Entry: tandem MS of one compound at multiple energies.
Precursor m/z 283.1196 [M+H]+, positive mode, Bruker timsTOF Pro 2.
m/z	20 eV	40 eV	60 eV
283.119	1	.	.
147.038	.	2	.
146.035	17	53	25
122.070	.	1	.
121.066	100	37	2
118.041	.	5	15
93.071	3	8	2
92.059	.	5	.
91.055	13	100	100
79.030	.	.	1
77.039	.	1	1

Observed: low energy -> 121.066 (C8H9O+) base peak; high energy -> 91.055 (C7H7+) base peak.
{"fragments": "146.035 C7H4N3O+; 121.066 C8H9O+; 118.041 C6H4N3+; 91.055 C7H7+", "formula": "C15H14N4O2", "smiles": "COc1ccccc1CNC(=O)c1cnn2cccnc12"}
